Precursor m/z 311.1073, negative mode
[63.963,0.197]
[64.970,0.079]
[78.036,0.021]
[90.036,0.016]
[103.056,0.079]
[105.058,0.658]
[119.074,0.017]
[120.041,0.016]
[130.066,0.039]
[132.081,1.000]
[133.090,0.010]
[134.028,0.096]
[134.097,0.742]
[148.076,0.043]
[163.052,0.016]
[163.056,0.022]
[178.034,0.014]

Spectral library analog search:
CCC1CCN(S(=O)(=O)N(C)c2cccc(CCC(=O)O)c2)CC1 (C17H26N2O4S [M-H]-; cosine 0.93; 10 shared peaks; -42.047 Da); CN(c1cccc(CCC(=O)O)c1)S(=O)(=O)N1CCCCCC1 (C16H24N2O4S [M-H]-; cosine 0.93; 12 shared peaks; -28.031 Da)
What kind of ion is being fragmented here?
[M-H]-
Mass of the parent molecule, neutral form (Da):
312.1144
Chemical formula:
C14H20N2O4S
Assign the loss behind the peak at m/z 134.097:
C5H7NO4S
Report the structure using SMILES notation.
CN(c1cccc(CCC(=O)O)c1)S(=O)(=O)N1CCCC1
Any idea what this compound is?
3-{3-[methyl(pyrrolidine-1-sulfonyl)amino]phenyl}propanoic acid
Which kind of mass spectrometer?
Bruker timsTOF Pro 2
Energy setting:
60 eV
CCS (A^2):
166.1
